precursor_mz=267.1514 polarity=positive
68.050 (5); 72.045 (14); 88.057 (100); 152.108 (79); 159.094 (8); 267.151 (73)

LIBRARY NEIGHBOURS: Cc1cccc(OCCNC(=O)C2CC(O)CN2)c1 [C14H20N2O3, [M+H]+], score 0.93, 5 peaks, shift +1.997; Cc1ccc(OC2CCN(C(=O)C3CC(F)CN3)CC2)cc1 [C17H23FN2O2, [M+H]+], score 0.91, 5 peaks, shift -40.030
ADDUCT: [M+H]+
NEUTRAL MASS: 266.1431
CANDIDATE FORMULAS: C16H23ClO (+1.4 ppm), C7H19FN8S (+1.4 ppm), C12H24FO3P (-2.2 ppm), C14H19FN2O2 (+4.0 ppm), C11H23FN2O2S (-8.7 ppm); 13 CHNOPSFCl formulas within 10 ppm
FORMULA: C14H19FN2O2
PRECURSOR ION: C14H20FN2O2+
FRAGMENTS: 159.094 C7H12FN2O+; 88.057 C4H7FN+; 72.045 C3H6NO+
SMILES: Cc1ccccc1OCCNC(=O)C1CC(F)CN1
INSTRUMENT: Bruker timsTOF Pro 2
COLLISION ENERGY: 20 eV
CCS: 157.2
